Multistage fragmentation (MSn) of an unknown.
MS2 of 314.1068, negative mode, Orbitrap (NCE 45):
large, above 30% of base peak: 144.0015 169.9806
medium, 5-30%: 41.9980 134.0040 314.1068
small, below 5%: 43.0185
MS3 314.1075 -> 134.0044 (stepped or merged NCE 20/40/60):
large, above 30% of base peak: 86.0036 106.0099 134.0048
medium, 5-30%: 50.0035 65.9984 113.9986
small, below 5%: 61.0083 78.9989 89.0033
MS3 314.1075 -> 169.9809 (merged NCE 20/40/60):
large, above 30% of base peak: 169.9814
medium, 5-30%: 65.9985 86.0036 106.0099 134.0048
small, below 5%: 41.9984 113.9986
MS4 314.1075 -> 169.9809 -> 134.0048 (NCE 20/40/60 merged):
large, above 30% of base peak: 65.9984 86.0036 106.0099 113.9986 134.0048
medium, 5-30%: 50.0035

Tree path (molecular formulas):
C14H18ClFN3O2- -(C7H17ClN2O)-> C7HFNO-
C14H18ClFN3O2- -(C7H16N2O)-> C7H2ClFNO- -(ClH)-> C7HFNO-
Adduct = [M-H]-
Formula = C14H19ClFN3O2
Smiles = CC(O)CN1CCN(C(=O)Nc2cc(F)cc(Cl)c2)CC1
